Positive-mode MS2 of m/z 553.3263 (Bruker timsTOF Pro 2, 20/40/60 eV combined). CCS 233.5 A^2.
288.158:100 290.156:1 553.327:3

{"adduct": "[2M+Na]+", "formula": "C15H23NO3", "fragments": "288.158 C15H23NNaO3+", "rdbe": "5"}
